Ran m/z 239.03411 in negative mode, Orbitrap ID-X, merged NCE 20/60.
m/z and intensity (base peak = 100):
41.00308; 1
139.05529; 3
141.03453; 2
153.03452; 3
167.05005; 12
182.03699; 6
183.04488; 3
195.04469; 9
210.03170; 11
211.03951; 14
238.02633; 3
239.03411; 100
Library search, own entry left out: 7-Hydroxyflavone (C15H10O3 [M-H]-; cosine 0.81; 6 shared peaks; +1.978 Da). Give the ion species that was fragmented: [M-H]-. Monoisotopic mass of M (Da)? 240.0423. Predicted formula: C14H8O4. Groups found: ketone; phenol; benzene ring. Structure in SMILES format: O=C1c2ccc(O)cc2C(=O)c2ccc(O)cc21. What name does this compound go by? 2,6-Dihydroxyanthraquinone.
